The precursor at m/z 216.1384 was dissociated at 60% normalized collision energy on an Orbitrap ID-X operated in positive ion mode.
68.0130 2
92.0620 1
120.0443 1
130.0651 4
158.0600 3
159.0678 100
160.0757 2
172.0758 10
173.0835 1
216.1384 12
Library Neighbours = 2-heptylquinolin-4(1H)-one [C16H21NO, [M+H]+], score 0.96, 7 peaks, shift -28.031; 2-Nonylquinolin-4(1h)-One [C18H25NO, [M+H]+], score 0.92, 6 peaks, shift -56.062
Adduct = [M+H]+
Formula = C14H17NO
Fragments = 172.0758 C11H10NO+; 159.0678 C10H9NO+; 158.0600 C10H8NO+; 130.0651 C9H8N+
Class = Organoheterocyclic compounds > Quinolines and derivatives
Groups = benzene ring; pyridine
Smiles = CCCCCc1cc(=O)c2ccccc2[nH]1
Name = 2-Pentyl-1H-quinolin-4-one
